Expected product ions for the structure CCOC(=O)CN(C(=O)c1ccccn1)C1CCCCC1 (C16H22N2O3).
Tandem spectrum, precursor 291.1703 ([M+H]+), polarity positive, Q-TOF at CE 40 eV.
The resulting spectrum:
# strong (30-100%)
78.034 106.029 135.056
# medium (5-30%)
163.087
